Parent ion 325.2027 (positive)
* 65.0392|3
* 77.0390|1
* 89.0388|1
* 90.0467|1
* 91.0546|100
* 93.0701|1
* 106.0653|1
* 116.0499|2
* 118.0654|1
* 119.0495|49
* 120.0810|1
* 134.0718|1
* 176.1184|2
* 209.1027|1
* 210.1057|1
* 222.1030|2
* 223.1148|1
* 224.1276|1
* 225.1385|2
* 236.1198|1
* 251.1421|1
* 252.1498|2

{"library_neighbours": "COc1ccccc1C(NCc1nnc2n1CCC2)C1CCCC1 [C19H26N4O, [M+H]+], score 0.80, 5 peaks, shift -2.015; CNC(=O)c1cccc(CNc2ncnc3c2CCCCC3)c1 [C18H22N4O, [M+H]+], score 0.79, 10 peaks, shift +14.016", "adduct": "[M+H]+", "candidate_formulas": "C19H24N4O (+1.3 ppm), C9H22F2N10O (+2.5 ppm), C19H29FOS (+9.6 ppm); 24 CHNOPSFCl formulas within 10 ppm", "formula": "C19H24N4O", "fragments": "119.0495 C8H7O+; 91.0546 C7H7+", "diagnostic_ions": "91.0546 = benzyl/tropylium", "smiles": "CN(C)C(=O)c1cccc(CNc2ncnc3c2CCCCC3)c1", "instrument": "Bruker timsTOF Pro 2", "collision_energy": "60 eV", "ccs": "182.9"}
